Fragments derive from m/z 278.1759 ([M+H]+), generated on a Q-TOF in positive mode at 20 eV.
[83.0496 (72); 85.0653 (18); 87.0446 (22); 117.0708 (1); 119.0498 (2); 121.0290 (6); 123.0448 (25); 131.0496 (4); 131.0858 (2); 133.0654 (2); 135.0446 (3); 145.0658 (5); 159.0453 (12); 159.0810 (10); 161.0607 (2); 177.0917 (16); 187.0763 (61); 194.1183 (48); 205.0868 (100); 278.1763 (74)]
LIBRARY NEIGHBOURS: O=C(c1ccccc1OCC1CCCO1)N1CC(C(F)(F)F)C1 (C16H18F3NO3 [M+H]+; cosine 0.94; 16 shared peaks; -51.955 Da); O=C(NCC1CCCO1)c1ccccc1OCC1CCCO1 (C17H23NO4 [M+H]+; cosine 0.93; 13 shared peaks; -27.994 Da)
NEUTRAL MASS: 277.1678
FORMULA: C16H23NO3
FRAGMENTS: 205.0868 C12H13O3+; 187.0763 C12H11O2+; 83.0496 C5H7O+
RDBE: 6
SMILES: CC(C)CNC(=O)c1ccccc1OCC1CCCO1
NAME: N-(2-methylpropyl)-2-[(oxolan-2-yl)methoxy]benzamide
